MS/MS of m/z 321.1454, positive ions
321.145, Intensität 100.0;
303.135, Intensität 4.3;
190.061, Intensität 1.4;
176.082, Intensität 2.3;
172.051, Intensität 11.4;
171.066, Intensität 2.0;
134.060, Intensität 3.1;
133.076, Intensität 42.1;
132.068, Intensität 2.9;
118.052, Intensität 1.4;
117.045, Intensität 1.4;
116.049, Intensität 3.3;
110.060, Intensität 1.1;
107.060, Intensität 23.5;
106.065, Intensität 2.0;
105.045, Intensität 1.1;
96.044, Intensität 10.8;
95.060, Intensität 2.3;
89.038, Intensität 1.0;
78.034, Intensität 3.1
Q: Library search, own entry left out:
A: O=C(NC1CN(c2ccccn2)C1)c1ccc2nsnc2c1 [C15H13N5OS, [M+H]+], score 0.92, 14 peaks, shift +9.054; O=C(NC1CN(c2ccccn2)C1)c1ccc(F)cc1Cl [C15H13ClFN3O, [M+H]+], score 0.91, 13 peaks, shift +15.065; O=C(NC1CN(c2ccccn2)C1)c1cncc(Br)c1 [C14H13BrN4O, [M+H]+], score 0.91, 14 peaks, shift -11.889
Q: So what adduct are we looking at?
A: [M+H]+
Q: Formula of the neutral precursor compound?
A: C17H16N6O
Q: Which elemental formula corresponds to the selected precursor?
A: C17H17N6O+
Q: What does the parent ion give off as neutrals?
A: H2O (water) to 303.135
Q: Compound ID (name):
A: 2-phenyl-N-[1-(pyridin-2-yl)azetidin-3-yl]-2H-1,2,3-triazole-4-carboxamide
Q: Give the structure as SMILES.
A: O=C(NC1CN(c2ccccn2)C1)c1cnn(-c2ccccc2)n1
Q: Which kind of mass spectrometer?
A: Orbitrap ID-X, MSn scans merged into one pseudo-MS2
Q: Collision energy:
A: stepped or merged NCE 15/20/40/60
